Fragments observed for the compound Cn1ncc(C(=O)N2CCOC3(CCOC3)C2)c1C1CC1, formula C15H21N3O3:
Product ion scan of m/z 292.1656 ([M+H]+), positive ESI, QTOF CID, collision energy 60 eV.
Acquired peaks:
dominant, > 30 %: 80.0500 93.0576 94.0655 105.0451 121.0763
intermediate, 5–30 %: 66.0345 77.0391 78.0343 83.0495 92.0497 93.0452 104.0499 119.0605 123.0558 149.0712
minor, ≤ 5 %: 79.0422
CCS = 166.6
